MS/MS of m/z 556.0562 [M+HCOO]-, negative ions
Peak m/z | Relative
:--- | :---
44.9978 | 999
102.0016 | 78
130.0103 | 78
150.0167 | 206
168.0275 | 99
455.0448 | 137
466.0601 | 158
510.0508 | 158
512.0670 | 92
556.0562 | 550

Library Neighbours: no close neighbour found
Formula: C19H18ClF4N3O5S
Smiles: COC(=O)CCNC(=O)C(C)Sc1cc(-n2c(=O)cc(C(F)(F)F)n(C)c2=O)c(F)cc1Cl
Name: Tiafenacil
Instrument: Orbitrap ID-X
Collision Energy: stepped or merged NCE 15/20/60
